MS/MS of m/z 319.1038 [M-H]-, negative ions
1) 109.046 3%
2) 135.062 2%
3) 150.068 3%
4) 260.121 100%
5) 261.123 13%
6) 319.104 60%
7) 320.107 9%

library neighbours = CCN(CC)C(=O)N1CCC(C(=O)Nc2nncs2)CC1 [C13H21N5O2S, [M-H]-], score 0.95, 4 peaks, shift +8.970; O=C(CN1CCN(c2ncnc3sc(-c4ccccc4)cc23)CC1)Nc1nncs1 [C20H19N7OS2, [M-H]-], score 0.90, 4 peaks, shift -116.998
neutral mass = 320.1107
formula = C15H17FN4OS
smiles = O=C(Nc1nncs1)N1CCC(Cc2cccc(F)c2)CC1
instrument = Bruker timsTOF Pro 2
collision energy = 20/40/60 eV combined
ccs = 182.8
